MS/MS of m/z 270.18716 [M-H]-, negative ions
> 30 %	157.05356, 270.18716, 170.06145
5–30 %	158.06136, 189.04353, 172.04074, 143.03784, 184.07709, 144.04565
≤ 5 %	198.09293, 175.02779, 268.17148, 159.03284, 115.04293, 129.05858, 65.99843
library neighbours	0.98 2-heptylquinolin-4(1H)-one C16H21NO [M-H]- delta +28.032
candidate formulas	C15H26FNO2 (-1.2 ppm), C18H25NO (+3.0 ppm), C8H23F2N7O (+4.5 ppm)
formula	C18H25NO
fragments	170.06145 C11H8NO-; 158.06136 C10H8NO-; 157.05356 C10H7NO-
smiles	C(CCC)CCCCCc1cc(=O)c2ccccc2[nH]1
name	2-Nonylquinolin-4(1h)-One
main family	Rutaceae
instrument	Orbitrap ID-X
collision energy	NCE 60
